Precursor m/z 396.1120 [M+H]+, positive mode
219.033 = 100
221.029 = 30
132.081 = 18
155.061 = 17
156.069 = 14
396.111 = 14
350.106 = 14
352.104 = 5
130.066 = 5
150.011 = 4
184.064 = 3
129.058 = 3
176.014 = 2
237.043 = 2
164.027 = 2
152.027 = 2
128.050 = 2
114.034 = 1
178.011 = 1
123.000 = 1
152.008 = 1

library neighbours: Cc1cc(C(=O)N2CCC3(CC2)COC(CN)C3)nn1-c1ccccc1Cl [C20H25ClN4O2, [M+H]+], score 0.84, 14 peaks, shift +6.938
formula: C21H18ClN3O3
precursor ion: C21H19ClN3O3+
fragments: 219.033 C11H8ClN2O+, 156.069 C10H8N2+, 132.081 C9H10N+
smiles: Cc1cc(C(=O)N2Cc3ccccc3CC2C(=O)O)nn1-c1ccccc1Cl
instrument: Bruker timsTOF Pro 2
collision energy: stepped 20/40/60 eV
ccs: 193.4
